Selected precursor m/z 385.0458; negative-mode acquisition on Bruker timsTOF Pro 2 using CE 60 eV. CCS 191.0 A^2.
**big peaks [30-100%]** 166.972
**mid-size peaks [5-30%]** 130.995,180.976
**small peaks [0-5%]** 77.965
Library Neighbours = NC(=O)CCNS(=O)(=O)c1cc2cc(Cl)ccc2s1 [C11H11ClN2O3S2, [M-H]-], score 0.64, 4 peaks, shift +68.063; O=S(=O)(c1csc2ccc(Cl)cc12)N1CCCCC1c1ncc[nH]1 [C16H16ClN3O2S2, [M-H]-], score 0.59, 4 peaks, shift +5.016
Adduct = [M-H]-
Neutral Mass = 386.0526
Formula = C16H19ClN2O3S2
Fragments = 166.972 C8H4ClS-
Smiles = O=S(=O)(NCC1CN(C2CC2)CCO1)c1cc2cc(Cl)ccc2s1
